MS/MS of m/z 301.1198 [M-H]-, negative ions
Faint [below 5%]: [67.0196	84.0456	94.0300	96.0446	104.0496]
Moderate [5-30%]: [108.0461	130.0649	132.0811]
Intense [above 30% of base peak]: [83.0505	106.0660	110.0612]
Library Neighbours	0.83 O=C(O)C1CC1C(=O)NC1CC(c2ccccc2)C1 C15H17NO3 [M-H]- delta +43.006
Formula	C16H18N2O4
Name	2-{[1-(4-methylphenyl)-2-oxopyrrolidin-3-yl]carbamoyl}cyclopropane-1-carboxylic acid
Smiles	Cc1ccc(N2CCC(NC(=O)C3CC3C(=O)O)C2=O)cc1
Instrument	Bruker timsTOF Pro 2
Collision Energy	60 eV
Ccs	178.8
